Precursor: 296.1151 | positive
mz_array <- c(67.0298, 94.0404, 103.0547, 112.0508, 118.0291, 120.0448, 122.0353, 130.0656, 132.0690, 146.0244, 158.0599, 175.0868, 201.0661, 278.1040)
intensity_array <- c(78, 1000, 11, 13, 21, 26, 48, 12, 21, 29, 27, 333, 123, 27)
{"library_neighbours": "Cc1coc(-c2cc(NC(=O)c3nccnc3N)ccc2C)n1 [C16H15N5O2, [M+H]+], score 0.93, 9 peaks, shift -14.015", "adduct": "[M+H]+", "formula": "C15H13N5O2", "fragments": "201.0661 C11H9N2O2+; 175.0868 C10H11N2O+; 122.0353 C5H4N3O+; 94.0404 C4H4N3+", "smiles": "Cc1cnc(-c2cccc(NC(=O)c3nccnc3N)c2)o1", "instrument": "Bruker timsTOF Pro 2", "collision_energy": "40 eV", "ccs": "173.6"}
